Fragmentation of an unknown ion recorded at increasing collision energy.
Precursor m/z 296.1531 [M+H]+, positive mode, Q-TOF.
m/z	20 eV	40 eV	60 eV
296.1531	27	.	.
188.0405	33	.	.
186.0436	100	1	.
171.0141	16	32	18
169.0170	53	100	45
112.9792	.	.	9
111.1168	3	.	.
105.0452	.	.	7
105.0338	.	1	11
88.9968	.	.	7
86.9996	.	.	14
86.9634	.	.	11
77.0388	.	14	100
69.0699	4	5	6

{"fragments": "186.0436 C7H9ClN3O+, 169.0170 C7H6ClN2O+", "formula": "C15H22ClN3O", "smiles": "O=C(NC1CCCCCCC1)c1[nH]nc(C2CC2)c1Cl"}
